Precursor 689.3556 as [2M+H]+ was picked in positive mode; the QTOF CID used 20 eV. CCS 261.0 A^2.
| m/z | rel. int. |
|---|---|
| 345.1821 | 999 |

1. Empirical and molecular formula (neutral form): C19H24N2O4
